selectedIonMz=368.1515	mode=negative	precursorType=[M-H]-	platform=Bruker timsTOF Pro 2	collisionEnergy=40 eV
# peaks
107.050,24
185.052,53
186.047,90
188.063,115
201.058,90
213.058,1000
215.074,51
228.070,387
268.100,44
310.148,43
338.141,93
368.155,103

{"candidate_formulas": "C14H23N7O3S (+1.3 ppm), C19H20FN5O2 (-3.6 ppm), C11H24ClF4N5O2 (+9.0 ppm), C19H29ClNO2P (-9.9 ppm); 66 CHNOPSFCl formulas within 10 ppm", "formula": "C19H20FN5O2", "fragments": "338.141 C18H17FN5O-, 268.100 C14H11FN5-, 228.070 C11H7FN5-, 215.074 C11H8FN4-, 213.058 C11H6FN4-", "smiles": "OC1C2CC(CNc3ccc4nnc(-c5ccc(F)cc5)n4n3)C(C2)C1O"}
